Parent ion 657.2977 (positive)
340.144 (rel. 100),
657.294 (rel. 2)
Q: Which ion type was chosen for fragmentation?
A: [2M+Na]+
Q: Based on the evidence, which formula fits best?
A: C17H20FN3O2
Q: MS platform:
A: Bruker timsTOF Pro 2
Q: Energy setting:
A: 20/40/60 eV combined
Q: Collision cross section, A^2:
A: 239.7
